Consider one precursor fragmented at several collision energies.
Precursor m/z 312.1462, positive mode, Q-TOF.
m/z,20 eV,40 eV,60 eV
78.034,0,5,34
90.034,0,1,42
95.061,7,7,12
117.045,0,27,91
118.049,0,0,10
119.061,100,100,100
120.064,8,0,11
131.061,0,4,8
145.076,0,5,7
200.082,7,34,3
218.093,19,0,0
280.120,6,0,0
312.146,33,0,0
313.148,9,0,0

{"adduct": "[M+H]+", "fragments": "218.093 C11H12N3O2+, 200.082 C11H10N3O+, 119.061 C7H7N2+, 117.045 C7H5N2+, 95.061 C5H7N2+, 90.034 C6H4N+, 78.034 C5H4N+", "formula": "C16H17N5O2", "smiles": "COC1CC(c2ncc[nH]2)N(C(=O)c2ccc(C#N)c(C)n2)C1"}
